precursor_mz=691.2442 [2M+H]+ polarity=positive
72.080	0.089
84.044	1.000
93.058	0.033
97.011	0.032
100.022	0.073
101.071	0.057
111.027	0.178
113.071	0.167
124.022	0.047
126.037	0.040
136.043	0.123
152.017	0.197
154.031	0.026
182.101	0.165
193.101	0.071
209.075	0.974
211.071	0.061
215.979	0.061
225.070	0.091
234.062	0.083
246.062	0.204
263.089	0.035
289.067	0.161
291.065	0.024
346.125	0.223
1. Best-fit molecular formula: C14H23N3O3S2
2. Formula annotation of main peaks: 346.125 C14H24N3O3S2+, 209.075 C10H13N2OS+, 84.044 C4H6NO+
3. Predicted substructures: sulfonamide, urea, thiophene
4. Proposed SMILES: CCN(CC)S(=O)(=O)c1ccc(CCNC(=O)N2CCC2)s1
5. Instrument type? Bruker timsTOF Pro 2
6. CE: 60 eV
7. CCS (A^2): 247.1
